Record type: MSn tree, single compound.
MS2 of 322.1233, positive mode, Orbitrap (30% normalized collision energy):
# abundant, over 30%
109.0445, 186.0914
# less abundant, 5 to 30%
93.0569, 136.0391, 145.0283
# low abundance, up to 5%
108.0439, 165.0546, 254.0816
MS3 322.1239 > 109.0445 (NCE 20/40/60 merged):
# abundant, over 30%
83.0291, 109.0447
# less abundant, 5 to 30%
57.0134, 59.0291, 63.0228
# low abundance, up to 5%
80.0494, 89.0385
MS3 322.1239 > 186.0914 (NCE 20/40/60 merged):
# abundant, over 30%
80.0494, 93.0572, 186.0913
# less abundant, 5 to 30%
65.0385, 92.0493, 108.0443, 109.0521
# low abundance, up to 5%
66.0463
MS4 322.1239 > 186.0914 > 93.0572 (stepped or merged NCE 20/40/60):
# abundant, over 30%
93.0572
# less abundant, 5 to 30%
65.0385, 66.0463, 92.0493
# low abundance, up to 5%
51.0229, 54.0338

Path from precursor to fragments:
C20H17FNO2+ -(C13H11NO2)-> C7H6F+
C20H17FNO2+ -(C8H5FO)-> C12H12NO+ -(C6H5O)-> C6H7N+
Ionization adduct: [M+H]+
So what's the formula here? C20H16FNO2
Enter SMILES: c1(CC(=O)Nc2ccccc2Oc2ccccc2)cccc(F)c1
